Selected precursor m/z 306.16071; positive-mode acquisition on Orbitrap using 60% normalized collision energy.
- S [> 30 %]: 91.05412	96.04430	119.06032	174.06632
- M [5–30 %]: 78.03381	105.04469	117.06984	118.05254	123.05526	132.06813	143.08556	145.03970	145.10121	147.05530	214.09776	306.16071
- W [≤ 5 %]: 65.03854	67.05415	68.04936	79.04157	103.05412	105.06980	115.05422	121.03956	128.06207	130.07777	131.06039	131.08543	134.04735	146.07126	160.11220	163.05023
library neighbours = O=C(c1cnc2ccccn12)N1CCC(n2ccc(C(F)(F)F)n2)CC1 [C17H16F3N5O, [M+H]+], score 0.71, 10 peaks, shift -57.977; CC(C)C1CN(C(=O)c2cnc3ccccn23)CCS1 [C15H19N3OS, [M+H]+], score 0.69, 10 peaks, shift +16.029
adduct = [M+H]+
formula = C19H19N3O
fragments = 174.06632 C9H8N3O+; 119.06032 C7H7N2+; 91.05412 C7H7+
groups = amide, benzene ring, pyridine, pyrrolidine, imidazole
smiles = O=C(c1cnc2ccccn12)N1CCC(Cc2ccccc2)C1
